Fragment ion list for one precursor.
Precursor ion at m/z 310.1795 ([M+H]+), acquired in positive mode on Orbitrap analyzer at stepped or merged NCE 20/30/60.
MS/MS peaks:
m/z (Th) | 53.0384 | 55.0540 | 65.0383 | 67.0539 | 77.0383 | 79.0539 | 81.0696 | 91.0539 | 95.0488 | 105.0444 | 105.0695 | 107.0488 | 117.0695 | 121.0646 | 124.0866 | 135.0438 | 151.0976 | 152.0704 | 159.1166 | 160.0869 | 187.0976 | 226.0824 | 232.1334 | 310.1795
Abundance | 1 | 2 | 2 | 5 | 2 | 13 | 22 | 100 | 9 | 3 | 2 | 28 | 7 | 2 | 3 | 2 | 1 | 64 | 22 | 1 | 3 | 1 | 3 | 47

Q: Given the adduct [M+H]+, what is the neutral mass? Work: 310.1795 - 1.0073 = 309.1722 Da.
Mass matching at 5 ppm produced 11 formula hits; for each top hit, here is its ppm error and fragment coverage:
C20H23NO2 -2.1 ppm, 96%
C13H20FN7O +2.9 ppm, 77%
C13H23N7S -4.3 ppm, 86%
With C20H23NO2, the peak at m/z 107.0488 becomes C7H7O+; with C13H23N7S it stays unassigned.
Going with C20H23NO2 here - most fragments fit it, -2.1 ppm off, RDBE 10.
Explained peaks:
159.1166 C12H15+, loss of C8H9NO2
152.0704 C8H10NO2+, loss of C12H14
117.0695 C9H9+, loss of C11H15NO2
107.0488 C7H7O+, loss of C13H17NO
95.0488 C6H7O+, loss of C14H17NO
91.0539 C7H7+, loss of C13H17NO2
81.0696 C6H9+, loss of C14H15NO2
79.0539 C6H7+, loss of C14H17NO2
67.0539 C5H7+, loss of C15H17NO2
Substructures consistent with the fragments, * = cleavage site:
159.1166 *CC1(c2ccccc2)CCCC1
152.0704 *NC(=O)COc1ccccc1
107.0488 *COc1ccccc1
95.0488 *Oc1ccccc1
So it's O=C(COc1ccccc1)NCC1(c2ccccc2)CCCC1, which fits C20H23NO2.
